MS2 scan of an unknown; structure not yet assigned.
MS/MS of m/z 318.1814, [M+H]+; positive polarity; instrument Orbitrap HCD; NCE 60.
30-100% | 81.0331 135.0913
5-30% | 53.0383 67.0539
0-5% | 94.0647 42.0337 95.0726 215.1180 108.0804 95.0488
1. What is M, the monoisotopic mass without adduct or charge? 317.1739
2. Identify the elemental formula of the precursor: C17H24N3O3+
3. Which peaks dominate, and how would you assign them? 135.0913 C8H11N2+, 94.0647 C6H8N+, 81.0331 C5H5O+, 53.0383 C4H5+
4. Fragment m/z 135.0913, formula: C8H11N2+
5. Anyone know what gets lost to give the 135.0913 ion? C9H13NO3
6. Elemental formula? C17H23N3O3
7. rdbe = 8
8. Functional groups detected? amide; furan; pyrazole
9. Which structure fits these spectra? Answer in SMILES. CCOCC(=O)N(Cc1ccco1)Cc1nn(C)c2c1CCC2
